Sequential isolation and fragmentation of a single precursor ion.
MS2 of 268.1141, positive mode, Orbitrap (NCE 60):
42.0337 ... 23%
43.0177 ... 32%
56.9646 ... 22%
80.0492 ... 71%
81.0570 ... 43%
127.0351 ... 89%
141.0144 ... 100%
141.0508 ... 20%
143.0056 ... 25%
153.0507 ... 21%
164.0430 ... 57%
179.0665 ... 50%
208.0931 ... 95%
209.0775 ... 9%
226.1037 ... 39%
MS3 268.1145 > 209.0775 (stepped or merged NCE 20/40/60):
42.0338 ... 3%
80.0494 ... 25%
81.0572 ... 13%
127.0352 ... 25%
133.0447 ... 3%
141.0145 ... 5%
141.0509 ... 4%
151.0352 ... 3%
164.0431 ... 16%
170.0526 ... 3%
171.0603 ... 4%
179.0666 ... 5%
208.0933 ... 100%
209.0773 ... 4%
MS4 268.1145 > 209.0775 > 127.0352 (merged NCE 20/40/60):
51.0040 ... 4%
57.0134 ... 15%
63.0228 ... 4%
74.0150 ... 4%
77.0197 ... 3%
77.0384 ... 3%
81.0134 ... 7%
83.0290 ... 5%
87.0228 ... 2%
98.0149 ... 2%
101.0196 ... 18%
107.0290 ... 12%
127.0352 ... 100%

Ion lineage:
C14H16F2NO2+ -(C2H5NO)-> C12H11F2O+ -(C5H6O)-> C7H5F2+
PRECURSOR_TYPE:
[M+H]+
Top-ranked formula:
C14H15F2NO2
Q: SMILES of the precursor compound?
CC(=O)N1CCC(C(=O)c2ccc(F)cc2F)CC1
